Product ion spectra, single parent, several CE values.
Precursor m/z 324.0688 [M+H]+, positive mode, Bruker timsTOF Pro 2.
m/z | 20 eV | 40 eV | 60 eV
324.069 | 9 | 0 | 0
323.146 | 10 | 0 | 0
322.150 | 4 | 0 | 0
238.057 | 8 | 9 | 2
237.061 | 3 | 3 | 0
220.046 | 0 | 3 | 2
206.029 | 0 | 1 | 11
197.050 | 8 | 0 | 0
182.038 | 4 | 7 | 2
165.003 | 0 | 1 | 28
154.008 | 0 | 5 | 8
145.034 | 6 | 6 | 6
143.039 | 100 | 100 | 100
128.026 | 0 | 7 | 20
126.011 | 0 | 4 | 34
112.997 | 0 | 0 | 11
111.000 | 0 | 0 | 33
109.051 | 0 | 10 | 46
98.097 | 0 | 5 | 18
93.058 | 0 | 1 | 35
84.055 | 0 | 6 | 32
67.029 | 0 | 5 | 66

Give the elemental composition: C13H14ClN5OS. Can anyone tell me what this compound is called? N-(3-chlorophenyl)-3-[(4,6-diaminopyrimidin-2-yl)sulfanyl]propanamide. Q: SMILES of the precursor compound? Nc1cc(N)nc(SCCC(=O)Nc2cccc(Cl)c2)n1.
